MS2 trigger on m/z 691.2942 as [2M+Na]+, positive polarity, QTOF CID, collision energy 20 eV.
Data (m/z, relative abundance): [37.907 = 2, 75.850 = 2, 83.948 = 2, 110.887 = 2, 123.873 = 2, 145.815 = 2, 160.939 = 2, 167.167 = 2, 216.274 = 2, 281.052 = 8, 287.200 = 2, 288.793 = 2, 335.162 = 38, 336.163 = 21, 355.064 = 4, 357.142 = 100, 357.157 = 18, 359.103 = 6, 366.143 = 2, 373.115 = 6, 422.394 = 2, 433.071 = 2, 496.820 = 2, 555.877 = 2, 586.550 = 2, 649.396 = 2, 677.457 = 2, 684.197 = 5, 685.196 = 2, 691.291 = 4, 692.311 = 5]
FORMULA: C17H22N2O5
FRAGMENTS: 357.142 C17H22N2NaO5+
SMILES: O(C)c1ccc2c(c1)OCCN(C(=O)C1CN(C(C)=O)CCO1)C2
